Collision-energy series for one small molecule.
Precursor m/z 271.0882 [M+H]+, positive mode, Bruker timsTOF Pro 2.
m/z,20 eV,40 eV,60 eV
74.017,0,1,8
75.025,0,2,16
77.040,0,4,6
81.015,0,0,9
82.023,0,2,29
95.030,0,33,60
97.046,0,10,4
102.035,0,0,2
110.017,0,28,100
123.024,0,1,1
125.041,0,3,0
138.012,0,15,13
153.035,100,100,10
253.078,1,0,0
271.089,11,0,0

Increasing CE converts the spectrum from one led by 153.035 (C8H6FO2+) to one led by 110.017 (C6H3FO+).
- Which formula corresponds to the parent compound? C15H11FN2O2
- In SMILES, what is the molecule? COc1ccc(F)cc1C(=O)Nc1ccc(C#N)cc1
- Best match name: N-(4-cyanophenyl)-5-fluoro-2-methoxybenzamide
